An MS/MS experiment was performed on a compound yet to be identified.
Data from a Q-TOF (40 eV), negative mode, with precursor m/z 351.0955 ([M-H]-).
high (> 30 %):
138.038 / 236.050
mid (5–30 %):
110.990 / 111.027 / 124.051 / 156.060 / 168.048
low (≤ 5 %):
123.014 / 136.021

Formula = C15H20N4O2S2
Smiles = CCCCc1nnc(NC(=O)N2CCOC(c3ccsc3)C2)s1
